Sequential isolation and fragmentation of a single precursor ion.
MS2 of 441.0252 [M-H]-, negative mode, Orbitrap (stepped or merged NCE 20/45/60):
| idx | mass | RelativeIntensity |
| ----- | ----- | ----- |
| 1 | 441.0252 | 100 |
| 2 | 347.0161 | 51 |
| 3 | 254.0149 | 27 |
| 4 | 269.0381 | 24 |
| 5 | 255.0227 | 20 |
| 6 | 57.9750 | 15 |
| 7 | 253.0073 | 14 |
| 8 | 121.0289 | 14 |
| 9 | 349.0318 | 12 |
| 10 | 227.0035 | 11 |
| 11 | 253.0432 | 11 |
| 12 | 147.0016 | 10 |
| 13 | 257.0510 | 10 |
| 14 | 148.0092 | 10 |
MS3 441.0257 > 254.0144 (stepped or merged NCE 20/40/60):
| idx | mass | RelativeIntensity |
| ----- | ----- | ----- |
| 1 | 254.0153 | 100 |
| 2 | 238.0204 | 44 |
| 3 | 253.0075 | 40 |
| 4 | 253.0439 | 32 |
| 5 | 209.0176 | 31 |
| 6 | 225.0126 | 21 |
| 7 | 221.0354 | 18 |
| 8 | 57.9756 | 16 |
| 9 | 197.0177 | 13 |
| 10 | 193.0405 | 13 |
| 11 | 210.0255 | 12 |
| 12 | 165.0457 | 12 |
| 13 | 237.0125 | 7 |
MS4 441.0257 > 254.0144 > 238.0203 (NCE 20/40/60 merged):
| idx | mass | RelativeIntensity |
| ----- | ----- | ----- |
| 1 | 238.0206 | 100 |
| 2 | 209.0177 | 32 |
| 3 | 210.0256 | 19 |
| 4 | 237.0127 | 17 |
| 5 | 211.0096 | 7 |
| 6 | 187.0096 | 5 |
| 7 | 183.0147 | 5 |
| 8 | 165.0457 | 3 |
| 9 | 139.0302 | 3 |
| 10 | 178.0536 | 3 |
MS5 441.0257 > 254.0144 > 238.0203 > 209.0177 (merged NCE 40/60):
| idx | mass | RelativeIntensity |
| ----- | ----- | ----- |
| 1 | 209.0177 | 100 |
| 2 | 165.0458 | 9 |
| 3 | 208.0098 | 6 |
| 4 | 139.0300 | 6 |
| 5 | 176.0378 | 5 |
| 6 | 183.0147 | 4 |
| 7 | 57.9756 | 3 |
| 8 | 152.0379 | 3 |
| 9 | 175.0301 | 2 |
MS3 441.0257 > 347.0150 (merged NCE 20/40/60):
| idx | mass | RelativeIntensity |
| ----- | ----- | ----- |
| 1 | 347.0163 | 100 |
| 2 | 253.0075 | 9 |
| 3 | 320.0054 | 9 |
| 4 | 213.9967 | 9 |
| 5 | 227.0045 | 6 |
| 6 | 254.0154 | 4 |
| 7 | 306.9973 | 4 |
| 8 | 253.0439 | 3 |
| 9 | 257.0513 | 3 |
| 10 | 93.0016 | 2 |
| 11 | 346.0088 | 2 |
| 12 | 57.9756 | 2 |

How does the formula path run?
C17H17N2O6S3- -(C2H6O2S)-> C15H11N2O4S2-
FORMULA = C17H18N2O6S3
NAME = N-[2-(ETHANESULFONYL)-1,3-BENZOTHIAZOL-6-YL]-2,5-DIMETHOXYBENZENE-1-SULFONAMIDE
SMILES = CCS(=O)(=O)c1nc2ccc(NS(=O)(=O)c3cc(OC)ccc3OC)cc2s1
